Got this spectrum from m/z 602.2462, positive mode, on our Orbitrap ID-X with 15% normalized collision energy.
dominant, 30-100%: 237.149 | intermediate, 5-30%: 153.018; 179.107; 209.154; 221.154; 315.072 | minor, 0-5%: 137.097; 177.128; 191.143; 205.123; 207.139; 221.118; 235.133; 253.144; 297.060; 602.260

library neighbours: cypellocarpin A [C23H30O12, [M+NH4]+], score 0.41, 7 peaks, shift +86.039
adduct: [M+NH4]+
formula: C27H36O14
class: Benzene and substituted derivatives / Benzoic acids and derivatives
smiles: CC(C)(O)C=C1C(=O)C(C)(C)C(=O)C(C)(C)C1(O)OC1OC(COC(=O)c2cc(O)c(O)c(O)c2)C(O)C(O)C1O
